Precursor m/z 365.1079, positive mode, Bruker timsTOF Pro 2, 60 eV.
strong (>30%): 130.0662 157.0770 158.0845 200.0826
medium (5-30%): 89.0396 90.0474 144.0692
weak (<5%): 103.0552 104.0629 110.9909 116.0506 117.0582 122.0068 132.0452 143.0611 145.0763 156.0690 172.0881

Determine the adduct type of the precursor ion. [M+H]+. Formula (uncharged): C19H16N4O2S. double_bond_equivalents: 14. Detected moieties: amide; benzene ring; thiophene; imidazole. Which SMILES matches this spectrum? Cc1oc(-c2cccs2)nc1C(=O)NCc1ccc(-n2ccnc2)cc1.
